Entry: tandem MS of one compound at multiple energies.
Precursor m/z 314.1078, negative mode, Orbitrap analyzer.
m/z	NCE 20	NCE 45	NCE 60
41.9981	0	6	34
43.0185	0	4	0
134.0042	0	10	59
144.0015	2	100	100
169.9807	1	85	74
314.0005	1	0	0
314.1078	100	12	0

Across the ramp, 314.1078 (C14H18ClFN3O2-) is the base peak at the low end and 144.0015 (C6H4ClFN-) at the high end.
How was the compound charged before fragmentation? [M-H]-. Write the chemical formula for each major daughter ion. 144.0015 C6H4ClFN-; 134.0042 C7HFNO-; 41.9981 CNO-. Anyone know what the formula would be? C14H19ClFN3O2. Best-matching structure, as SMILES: CC(O)CN1CCN(C(=O)Nc2cc(F)cc(Cl)c2)CC1.
